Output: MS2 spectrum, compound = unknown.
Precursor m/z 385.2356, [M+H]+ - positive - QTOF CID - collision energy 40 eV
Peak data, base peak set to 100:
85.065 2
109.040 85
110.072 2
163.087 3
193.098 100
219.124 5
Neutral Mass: 384.2274
Fragments: 219.124 C11H15N4O+; 193.098 C10H13N2O2+; 109.040 C5H5N2O+
Formula: C20H28N6O2
Smiles: Cc1c(C(=O)N2CCC(N(C)c3cccnn3)CC2)cnn1C1CCOCC1
